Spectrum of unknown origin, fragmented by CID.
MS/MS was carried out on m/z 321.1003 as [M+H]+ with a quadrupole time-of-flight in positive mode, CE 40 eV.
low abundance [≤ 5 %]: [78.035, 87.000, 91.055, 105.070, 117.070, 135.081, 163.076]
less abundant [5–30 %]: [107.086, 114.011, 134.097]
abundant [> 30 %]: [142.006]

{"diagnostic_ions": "91.055 = benzyl/tropylium", "formula": "C16H17ClN2O3", "smiles": "Cc1cc(C)cc(C(NC(=O)c2cc(Cl)cn2C)C(=O)O)c1", "name": "2-[(4-chloro-1-methyl-1H-pyrrol-2-yl)formamido]-2-(3,5-dimethylphenyl)acetic acid"}
